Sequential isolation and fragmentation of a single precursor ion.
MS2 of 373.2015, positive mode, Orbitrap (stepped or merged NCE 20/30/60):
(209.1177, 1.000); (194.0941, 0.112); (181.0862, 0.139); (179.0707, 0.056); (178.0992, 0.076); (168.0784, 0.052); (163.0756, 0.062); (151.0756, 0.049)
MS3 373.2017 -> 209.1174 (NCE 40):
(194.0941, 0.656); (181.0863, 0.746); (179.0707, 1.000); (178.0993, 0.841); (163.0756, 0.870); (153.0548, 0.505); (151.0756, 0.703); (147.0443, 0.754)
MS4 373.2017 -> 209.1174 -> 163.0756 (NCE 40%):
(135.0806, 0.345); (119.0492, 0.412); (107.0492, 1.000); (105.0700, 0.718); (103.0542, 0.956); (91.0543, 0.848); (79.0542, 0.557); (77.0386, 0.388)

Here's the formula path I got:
C22H29O5+ -(C10H12O2)-> C12H17O3+ -(C2H6O)-> C10H11O2+
Adduct	[M+H]+
Formula	C22H28O5
Smiles	C=CCc1ccc(OC(C)Cc2cc(OC)c(OC)c(OC)c2)c(OC)c1
